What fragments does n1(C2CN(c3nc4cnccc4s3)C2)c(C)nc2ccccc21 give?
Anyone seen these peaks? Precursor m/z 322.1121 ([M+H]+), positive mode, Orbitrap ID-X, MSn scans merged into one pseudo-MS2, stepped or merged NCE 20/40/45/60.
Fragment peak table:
             m/z    интенсивность        отнесение
          65.038                8
          91.054                6
          92.037                5
          92.049                8
          98.006                8
         125.017                9
         135.001                9         C6H3N2S+
         136.009                6         C6H4N2S+
         137.017                8         C6H5N2S+
         152.028               22         C6H6N3S+
         159.092               53        C10H11N2+
         163.032               13         C8H7N2S+
         164.028               24         C7H6N3S+
         190.043               36         C9H8N3S+
         322.112              100       C17H16N5S+
